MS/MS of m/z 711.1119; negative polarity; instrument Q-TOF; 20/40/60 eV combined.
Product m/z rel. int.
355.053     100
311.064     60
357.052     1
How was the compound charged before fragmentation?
[2M-H]-
What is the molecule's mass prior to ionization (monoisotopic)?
356.0598
MolecularFormula:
C15H17ClN2O4S
